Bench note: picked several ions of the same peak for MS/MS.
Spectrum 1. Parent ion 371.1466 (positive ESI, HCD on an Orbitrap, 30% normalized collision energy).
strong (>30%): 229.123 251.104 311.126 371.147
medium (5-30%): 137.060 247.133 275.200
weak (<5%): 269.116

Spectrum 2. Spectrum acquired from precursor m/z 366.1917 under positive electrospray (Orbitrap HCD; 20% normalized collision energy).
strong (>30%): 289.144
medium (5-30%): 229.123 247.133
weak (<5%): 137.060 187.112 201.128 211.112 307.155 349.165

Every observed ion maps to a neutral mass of 348.1574 from 371.1466 as [M+Na]+; 348.1579 from 366.1917 as [M+NH4]+.
{"formula": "C19H24O6", "fragments": "from the [M+NH4]+ precursor, 307.155 C17H23O5+; 289.144 C17H21O4+; 247.133 C15H19O3+; 229.123 C15H17O2+", "smiles": "CC(=O)OC1CCC(C)C2(C)C(OC(C)=O)c3c(C)coc3C(=O)C12"}
